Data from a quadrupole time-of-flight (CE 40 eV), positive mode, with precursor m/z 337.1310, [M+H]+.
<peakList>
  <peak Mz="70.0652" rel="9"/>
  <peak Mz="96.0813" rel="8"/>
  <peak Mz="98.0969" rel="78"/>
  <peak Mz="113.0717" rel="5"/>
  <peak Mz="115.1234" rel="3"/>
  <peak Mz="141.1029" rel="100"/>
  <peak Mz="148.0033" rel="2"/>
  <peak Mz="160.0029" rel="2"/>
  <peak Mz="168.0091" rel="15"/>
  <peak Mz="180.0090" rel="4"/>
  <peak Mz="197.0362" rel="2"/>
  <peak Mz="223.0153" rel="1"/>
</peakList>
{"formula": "C13H19F3N4OS", "smiles": "CN1CCC(NC(=O)NCCc2nc(C(F)(F)F)cs2)CC1"}
